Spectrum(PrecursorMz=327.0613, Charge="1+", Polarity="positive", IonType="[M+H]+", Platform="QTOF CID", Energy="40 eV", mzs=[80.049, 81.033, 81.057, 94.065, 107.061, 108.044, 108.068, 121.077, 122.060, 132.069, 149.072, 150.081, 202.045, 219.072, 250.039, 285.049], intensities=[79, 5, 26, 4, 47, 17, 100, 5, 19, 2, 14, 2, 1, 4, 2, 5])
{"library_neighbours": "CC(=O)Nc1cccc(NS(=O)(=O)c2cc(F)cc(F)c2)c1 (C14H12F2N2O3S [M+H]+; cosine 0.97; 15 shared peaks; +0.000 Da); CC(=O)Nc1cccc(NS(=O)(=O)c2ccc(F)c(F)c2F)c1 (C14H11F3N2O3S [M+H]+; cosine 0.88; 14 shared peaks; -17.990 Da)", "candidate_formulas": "C14H12F2N2O3S (+1.1 ppm), C19H9F3O2 (-4.4 ppm), C9H18F3O5PS (-7.5 ppm); 102 CHNOPSFCl formulas within 10 ppm", "formula": "C14H12F2N2O3S", "precursor_ion": "C14H13F2N2O3S+", "groups": "amide; aniline nitrogen; sulfonamide; benzene ring; aryl fluoride", "smiles": "CC(=O)Nc1cccc(NS(=O)(=O)c2ccc(F)c(F)c2)c1"}
